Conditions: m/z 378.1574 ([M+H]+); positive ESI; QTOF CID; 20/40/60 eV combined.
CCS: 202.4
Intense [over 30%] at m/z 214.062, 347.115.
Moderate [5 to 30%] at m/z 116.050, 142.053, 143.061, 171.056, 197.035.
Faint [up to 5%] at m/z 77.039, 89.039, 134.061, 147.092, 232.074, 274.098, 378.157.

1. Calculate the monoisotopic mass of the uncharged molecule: 377.1488
2. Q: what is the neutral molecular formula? C20H19N5O3
3. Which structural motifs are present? amide, benzene ring, pyrazole
4. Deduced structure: CNC(=O)c1ccc(C)c(NC(=O)c2cc(C(N)=O)n(-c3ccccc3)n2)c1
